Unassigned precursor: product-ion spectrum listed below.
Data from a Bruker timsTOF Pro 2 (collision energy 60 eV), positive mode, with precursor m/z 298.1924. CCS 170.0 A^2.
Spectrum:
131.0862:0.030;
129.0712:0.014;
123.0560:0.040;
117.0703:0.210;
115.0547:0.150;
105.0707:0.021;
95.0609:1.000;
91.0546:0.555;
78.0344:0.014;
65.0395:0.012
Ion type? [M+H]+. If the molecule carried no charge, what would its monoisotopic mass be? 297.1841. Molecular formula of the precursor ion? C18H24N3O+. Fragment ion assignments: 123.0560 C6H7N2O+, 117.0703 C9H9+, 115.0547 C9H7+, 95.0609 C5H7N2+, 91.0546 C7H7+. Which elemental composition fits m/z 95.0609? C5H7N2+. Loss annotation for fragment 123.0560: C12H17N. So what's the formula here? C18H23N3O. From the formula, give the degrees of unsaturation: 9. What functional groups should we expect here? amide, benzene ring, pyrrolidine, pyrazole. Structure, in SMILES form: Cc1cc(CC(=O)N2CCCC2CCc2ccccc2)n[nH]1.
